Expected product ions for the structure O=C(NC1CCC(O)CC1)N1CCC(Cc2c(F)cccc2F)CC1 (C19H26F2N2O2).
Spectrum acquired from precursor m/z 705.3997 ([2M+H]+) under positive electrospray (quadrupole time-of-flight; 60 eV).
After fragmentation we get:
+++ (above 30% of base peak):
255.130 [C13H17F2N2O+],232.092,212.125 [C12H16F2N+]
